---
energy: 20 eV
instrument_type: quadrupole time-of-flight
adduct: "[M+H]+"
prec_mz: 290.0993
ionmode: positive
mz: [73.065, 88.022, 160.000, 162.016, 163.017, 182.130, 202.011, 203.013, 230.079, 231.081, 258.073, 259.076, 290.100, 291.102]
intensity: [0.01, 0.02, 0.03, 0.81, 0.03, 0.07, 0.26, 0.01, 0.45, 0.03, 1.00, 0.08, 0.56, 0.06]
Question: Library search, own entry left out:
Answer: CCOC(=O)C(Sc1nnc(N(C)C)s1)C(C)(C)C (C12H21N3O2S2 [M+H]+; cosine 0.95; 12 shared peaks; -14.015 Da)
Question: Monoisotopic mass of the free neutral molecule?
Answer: 289.0919
Question: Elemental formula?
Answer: C11H19N3O2S2
Question: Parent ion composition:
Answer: C11H20N3O2S2+
Question: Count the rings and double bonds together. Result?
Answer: 4
Question: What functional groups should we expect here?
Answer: ester, methoxy, thioether
Question: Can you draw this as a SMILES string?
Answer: COC(=O)C(Sc1nnc(N(C)C)s1)C(C)(C)C
